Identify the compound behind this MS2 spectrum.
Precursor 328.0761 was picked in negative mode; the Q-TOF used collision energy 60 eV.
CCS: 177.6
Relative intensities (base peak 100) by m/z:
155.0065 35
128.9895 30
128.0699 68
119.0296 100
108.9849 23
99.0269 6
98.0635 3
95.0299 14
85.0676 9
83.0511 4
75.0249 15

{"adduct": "[M-H]-", "formula": "C15H17ClFNO4", "smiles": "O=C(O)CC(NC(=O)CC1CCCO1)c1ccc(Cl)c(F)c1"}
